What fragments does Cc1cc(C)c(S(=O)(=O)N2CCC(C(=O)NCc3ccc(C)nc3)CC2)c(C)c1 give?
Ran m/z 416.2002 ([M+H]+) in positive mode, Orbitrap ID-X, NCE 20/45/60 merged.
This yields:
| ProductMz | abundance | Annotation |
| --- | --- | --- |
| 416.2022 | 31 |  |
| 183.0475 | 13 | C9H11O2S+ |
| 177.1022 | 15 | C10H13N2O+ |
| 162.0786 | 6 | C9H10N2O+ |
| 161.0709 | 7 | C9H9N2O+ |
| 147.0915 | 21 | C9H11N2+ |
| 137.0959 | 52 |  |
| 123.0915 | 21 | C7H11N2+ |
| 121.0759 | 10 | C7H9N2+ |
| 119.0853 | 100 | C9H11+ |
| 117.0697 | 6 | C9H9+ |
| 107.0726 | 17 | C7H9N+ |
| 106.0649 | 62 | C7H8N+ |
| 91.0540 | 17 | C7H7+ |
| 82.0649 | 21 | C5H8N+ |
| 79.0540 | 6 | C6H7+ |
